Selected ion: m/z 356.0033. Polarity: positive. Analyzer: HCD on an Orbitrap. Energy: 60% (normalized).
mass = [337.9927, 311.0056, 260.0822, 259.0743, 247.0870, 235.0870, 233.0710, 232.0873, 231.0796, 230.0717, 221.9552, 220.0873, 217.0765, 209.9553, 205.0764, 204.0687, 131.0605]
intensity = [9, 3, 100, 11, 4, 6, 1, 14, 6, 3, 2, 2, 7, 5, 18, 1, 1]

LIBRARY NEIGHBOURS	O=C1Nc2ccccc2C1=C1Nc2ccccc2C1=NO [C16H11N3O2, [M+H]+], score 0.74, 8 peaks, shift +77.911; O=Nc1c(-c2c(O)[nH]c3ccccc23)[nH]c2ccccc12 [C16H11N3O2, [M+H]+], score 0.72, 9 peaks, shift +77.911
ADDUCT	[M+H]+
NEUTRAL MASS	354.9956
FORMULA	C16H10BrN3O2
RDBE	13
CLASS	Indoles and derivatives / Hydroxyindoles
SMILES	O=Nc1c(-c2c(O)[nH]c3cc(Br)ccc23)[nH]c2ccccc12
